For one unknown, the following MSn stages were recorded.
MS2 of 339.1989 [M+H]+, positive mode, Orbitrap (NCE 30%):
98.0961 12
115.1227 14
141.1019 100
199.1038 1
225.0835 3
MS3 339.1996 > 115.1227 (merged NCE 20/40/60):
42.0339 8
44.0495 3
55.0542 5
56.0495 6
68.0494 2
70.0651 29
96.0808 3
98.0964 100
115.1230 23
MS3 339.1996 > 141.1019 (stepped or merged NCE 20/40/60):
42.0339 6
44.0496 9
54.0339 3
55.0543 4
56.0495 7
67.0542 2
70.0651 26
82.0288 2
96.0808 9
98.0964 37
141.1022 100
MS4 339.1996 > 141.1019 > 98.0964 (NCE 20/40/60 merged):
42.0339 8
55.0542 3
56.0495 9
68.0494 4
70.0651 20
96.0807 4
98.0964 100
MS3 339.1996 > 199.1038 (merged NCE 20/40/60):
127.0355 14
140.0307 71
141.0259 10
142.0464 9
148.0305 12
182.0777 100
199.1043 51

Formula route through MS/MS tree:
C17H25F2N4O+ -(C11H10F2N2O)-> C6H15N2+
C17H25F2N4O+ -(C10H12F2N2)-> C7H13N2O+ -(CHNO)-> C6H12N+
C17H25F2N4O+ -(C7H12N2O)-> C10H13F2N2+
Question: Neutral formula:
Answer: C17H24F2N4O
Question: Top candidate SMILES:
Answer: c1c(F)ccc(N2CCC(NC(=O)NCC3CCCN3C)C2)c1F
